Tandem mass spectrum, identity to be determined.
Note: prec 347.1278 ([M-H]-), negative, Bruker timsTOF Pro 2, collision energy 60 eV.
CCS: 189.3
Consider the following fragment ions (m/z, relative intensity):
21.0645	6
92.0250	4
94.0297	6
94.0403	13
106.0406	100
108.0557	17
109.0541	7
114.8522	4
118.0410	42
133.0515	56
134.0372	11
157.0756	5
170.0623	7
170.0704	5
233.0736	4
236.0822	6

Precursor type [M-H]-; M(neutral) = 347.1278 + 1.0073 = 348.1351 Da.
formula_candidates=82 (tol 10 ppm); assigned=C17H21ClN4O2; error=-0.7 ppm; rdbe=9
Sub-formulas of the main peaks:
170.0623 C11H8NO-, loss of C6H12ClN3O
133.0515 C6H5N4-, loss of C11H15ClO2
118.0410 C6H4N3-, loss of C11H16ClNO2
108.0557 C5H6N3-, loss of C12H14ClNO2
106.0406 C5H4N3-, loss of C12H16ClNO2
94.0403 C4H4N3-, loss of C13H16ClNO2
94.0297 C5H4NO-, loss of C12H16ClN3O
Assign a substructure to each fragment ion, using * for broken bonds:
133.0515 *C1CC(c2ncn[nH]2)N(*)C1
94.0403 *CC(*)c1ncn[nH]1
The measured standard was 5-[(2S,4R)-1-[3-chloro-4-(propan-2-yl)benzoyl]-4-methoxypyrrolidin-2-yl]-1H-1,2,4-triazole (C17H21ClN4O2), SMILES COC1CC(c2ncn[nH]2)N(C(=O)c2ccc(C(C)C)c(Cl)c2)C1.
